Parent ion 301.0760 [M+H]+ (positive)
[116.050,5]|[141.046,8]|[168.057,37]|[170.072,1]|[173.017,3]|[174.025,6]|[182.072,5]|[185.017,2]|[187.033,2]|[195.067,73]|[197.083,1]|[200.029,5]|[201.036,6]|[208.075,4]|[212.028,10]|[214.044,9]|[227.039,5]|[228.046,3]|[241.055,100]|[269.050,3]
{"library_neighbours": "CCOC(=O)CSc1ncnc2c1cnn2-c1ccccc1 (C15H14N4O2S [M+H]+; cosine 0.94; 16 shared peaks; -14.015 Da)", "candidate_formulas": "C14H12N4O2S (+2.1 ppm), C10H17FO7S (+2.7 ppm), C10H20O6S2 (-4.7 ppm), C13H16O6S (+6.5 ppm); 55 CHNOPSFCl formulas within 10 ppm", "formula": "C14H12N4O2S", "precursor_ion": "C14H13N4O2S+", "smiles": "COC(=O)CSc1ncnc2c1cnn2-c1ccccc1", "instrument": "Bruker timsTOF Pro 2", "collision_energy": "40 eV", "ccs": "165.9"}
